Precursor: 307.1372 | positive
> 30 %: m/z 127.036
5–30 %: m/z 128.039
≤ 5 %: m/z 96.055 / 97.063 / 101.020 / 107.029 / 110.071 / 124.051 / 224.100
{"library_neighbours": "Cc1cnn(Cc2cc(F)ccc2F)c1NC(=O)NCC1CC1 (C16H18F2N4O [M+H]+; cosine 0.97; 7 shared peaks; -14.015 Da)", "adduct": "[M+H]+", "candidate_formulas": "C10H14N10O2 (-0.6 ppm), C15H16F2N4O (+2.3 ppm), C11H22ClF3N2O2 (-7.4 ppm), C12H20F2N4OS (-8.7 ppm); 33 CHNOPSFCl formulas within 10 ppm", "formula": "C15H16F2N4O", "fragments": "127.036 C7H5F2+", "smiles": "Cc1cnn(Cc2cc(F)ccc2F)c1NC(=O)NC1CC1", "name": "3-cyclopropyl-1-{1-[(2,5-difluorophenyl)methyl]-4-methyl-1H-pyrazol-5-yl}urea", "instrument": "Bruker timsTOF Pro 2", "collision_energy": "40 eV", "ccs": "167.8"}
